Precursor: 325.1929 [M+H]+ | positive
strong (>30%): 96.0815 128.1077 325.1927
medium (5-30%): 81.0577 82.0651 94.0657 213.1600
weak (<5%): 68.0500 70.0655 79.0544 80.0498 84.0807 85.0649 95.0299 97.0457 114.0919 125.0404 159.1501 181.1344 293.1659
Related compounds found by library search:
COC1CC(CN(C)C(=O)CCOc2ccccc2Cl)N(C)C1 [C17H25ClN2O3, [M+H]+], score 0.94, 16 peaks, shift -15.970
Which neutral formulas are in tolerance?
C14H26F2N2O4 (-1.4 ppm), C17H25FN2O3 (+2.2 ppm), C14H30Cl2N4 (+2.7 ppm); 27 CHNOPSFCl formulas within 10 ppm
What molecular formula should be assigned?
C17H25FN2O3
Annotated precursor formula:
C17H26FN2O3+
Can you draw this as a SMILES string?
COC1CC(CN(C)C(=O)CCOc2ccc(F)cc2)N(C)C1
MS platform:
Bruker timsTOF Pro 2
Which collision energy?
20/40/60 eV combined
CCS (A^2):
174.7
